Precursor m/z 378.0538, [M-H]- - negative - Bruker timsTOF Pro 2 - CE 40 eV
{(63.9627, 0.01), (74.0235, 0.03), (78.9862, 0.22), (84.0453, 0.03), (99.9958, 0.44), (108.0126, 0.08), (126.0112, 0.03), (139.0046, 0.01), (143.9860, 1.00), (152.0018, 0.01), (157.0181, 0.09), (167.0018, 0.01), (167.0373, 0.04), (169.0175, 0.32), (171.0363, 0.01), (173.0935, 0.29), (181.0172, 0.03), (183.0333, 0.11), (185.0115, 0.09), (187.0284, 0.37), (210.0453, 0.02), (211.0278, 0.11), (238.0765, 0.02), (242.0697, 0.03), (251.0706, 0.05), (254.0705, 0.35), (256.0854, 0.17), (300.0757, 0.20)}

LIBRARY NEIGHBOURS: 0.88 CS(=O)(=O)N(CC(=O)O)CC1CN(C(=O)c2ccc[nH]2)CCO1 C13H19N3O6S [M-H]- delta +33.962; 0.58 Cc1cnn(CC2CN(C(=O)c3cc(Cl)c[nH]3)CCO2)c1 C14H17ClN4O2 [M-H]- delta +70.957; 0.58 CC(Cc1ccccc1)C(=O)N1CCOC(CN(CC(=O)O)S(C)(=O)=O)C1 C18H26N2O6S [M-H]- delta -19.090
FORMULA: C13H18ClN3O6S
NAME: 2-(N-{[4-(4-chloro-1H-pyrrole-2-carbonyl)morpholin-2-yl]methyl}methanesulfonamido)acetic acid
SMILES: CS(=O)(=O)N(CC(=O)O)CC1CN(C(=O)c2cc(Cl)c[nH]2)CCO1
